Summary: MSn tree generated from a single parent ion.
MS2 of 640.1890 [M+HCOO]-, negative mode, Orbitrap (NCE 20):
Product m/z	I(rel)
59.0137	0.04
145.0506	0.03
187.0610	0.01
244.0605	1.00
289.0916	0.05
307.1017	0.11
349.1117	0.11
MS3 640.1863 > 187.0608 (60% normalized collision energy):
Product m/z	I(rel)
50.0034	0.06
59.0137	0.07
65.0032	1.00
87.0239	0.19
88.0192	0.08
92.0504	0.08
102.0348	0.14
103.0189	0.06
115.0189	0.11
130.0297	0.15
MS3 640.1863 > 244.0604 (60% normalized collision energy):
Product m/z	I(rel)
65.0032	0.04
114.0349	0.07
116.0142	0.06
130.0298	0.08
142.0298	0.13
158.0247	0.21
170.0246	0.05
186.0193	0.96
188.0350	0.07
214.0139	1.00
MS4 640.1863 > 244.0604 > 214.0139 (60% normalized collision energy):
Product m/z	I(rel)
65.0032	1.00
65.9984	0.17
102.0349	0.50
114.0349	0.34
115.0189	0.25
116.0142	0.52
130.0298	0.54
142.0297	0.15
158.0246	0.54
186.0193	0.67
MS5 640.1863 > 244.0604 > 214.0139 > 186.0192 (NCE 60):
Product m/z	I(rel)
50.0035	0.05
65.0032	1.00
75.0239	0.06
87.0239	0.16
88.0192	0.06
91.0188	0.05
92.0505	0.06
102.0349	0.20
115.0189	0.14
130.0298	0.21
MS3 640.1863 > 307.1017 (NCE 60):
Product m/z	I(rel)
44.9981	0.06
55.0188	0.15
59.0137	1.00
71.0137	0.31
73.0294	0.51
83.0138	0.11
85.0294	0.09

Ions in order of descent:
C28H34NO16- -(C20H23NO11)-> C8H11O5-
C28H34NO16- -(C15H24O12)-> C13H10NO4- -(C2H6)-> C11H4NO4- -(CO)-> C10H4NO3-
C28H34NO16- -(C16H15NO7)-> C12H19O9-
What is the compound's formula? C27H33NO14. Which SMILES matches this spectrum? c1cc2c(OC)c3ccc(OC4OC(C)C(O)C(OC5OC(CO)C(O)C(O)C5O)C4OC(C)=O)c(OC)c3nc2o1. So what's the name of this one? Haplosidine. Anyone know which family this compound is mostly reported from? Rutaceae.
